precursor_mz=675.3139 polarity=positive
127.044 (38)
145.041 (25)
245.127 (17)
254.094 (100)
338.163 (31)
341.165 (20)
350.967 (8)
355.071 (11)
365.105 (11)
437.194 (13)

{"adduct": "[2M+H]+", "formula": "C18H19N5O2", "groups": "amide; phenol; benzene ring", "name": "N-(5-tert-butyl-2-hydroxyphenyl)-3-(1H-1,2,3,4-tetrazol-1-yl)benzamide", "smiles": "CC(C)(C)c1ccc(O)c(NC(=O)c2cccc(-n3cnnn3)c2)c1", "instrument": "Bruker timsTOF Pro 2", "collision_energy": "40 eV", "ccs": "243.7"}
